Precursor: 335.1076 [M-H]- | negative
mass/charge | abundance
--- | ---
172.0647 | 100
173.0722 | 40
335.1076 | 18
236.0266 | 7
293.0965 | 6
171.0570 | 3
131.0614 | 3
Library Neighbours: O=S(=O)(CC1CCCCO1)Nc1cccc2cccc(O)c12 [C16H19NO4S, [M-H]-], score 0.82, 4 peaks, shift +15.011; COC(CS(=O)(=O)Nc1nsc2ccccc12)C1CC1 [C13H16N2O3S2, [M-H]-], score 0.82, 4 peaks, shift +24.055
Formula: C16H20N2O4S
Rdbe: 8
Name: N-[4-methyl-3-(1,3-oxazol-2-yl)phenyl]-1-(oxan-2-yl)methanesulfonamide
Smiles: Cc1ccc(NS(=O)(=O)CC2CCCCO2)cc1-c1ncco1
Instrument: Bruker timsTOF Pro 2
Collision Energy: 40 eV
Ccs: 182.6
